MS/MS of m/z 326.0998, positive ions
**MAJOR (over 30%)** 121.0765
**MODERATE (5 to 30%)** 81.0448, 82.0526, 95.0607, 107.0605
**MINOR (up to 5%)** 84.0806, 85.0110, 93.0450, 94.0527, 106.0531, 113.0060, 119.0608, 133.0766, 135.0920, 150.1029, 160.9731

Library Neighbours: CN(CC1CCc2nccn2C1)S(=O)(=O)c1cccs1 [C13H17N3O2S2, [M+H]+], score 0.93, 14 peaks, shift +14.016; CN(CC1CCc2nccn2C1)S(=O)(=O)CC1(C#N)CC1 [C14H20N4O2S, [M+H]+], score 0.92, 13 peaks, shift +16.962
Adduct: [M+H]+
Neutral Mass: 325.0919
Formula: C14H19N3O2S2
Smiles: Cc1ccc(S(=O)(=O)N(C)CC2CCc3nccn3C2)s1
Instrument: Bruker timsTOF Pro 2
Collision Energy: 60 eV
Ccs: 170.6
